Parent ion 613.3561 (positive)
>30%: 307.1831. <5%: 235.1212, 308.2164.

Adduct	[2M+H]+
Neutral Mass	306.1744
Formula	C17H23FN2O2
Instrument	Bruker timsTOF Pro 2
Collision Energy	20 eV
Ccs	239.9
